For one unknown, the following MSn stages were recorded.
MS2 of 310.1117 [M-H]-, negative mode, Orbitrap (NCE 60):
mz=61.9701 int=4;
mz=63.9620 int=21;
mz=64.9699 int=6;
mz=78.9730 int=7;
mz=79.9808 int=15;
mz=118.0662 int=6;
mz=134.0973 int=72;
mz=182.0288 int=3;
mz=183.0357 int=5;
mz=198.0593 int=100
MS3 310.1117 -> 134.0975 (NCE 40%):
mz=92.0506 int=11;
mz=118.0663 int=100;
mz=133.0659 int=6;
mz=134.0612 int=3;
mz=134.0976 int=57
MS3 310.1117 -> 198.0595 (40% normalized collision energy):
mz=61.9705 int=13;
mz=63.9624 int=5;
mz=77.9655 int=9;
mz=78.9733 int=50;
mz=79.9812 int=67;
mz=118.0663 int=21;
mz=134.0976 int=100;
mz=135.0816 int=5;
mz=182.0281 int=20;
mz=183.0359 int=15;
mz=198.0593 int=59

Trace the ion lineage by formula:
C15H20NO4S- -(C6H8O2)-> C9H12NO2S-
Chemical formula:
C15H21NO4S
What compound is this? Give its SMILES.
CC(C)c1ccc(S(=O)(=O)NC2CCC(C(=O)O)C2)cc1
